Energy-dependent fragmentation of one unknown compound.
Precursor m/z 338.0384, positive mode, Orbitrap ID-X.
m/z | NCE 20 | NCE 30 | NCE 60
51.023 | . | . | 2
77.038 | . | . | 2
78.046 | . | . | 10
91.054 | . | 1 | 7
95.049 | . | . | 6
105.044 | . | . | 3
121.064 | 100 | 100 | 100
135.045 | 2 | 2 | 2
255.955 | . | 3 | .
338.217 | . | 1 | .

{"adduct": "[M+H]+", "fragments": "121.064 C8H9O+", "formula": "C15H16BrNO3", "smiles": "n1cc(Br)c(OCC)cc1OCc1ccc(OC)cc1"}
